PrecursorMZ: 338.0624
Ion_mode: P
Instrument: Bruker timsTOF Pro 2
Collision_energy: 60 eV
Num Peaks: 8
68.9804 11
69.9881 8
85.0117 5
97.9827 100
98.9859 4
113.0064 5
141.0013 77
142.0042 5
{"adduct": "[M+H]+", "neutral_mass": "337.0539", "candidate_formulas": "C13H11N3O8 (+1.5 ppm), C16H16ClNO3S (+3.5 ppm), C8H11F4N3O7 (+5.4 ppm), C7H15ClF2N5O4P (+9.8 ppm); 96 CHNOPSFCl formulas within 10 ppm", "formula": "C16H16ClNO3S", "precursor_ion": "C16H17ClNO3S+", "smiles": "COc1csc(C(=O)N2CCCc3c(Cl)ccc(OC)c32)c1"}
